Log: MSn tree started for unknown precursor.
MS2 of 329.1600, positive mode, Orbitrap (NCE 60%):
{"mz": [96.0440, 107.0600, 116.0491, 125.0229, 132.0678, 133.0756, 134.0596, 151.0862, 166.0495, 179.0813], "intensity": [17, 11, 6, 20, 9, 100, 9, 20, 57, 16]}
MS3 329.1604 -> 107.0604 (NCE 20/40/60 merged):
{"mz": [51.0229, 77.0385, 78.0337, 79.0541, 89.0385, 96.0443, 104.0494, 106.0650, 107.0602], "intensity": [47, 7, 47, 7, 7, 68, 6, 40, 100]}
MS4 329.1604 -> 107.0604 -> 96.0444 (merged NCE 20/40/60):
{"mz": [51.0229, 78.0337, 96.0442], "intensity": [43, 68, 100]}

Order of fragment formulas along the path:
C17H21N4O3+ -(C11H14N2O3)-> C6H7N2+
Ion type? [M+H]+
What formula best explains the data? C17H20N4O3
Structure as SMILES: COc1cc(=O)n(C)cc1C(=O)N(C)C1CN(c2ccccn2)C1
